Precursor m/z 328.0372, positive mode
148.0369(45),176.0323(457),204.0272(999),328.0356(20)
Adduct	[M+H]+
Neutral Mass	327.0289
Formula	C13H8F3N3O2S
Smiles	O=c1c(C(F)(F)F)cccn1Cc1nc(-c2ccsc2)no1
Instrument	Bruker timsTOF Pro 2
Collision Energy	20 eV
Ccs	165.7
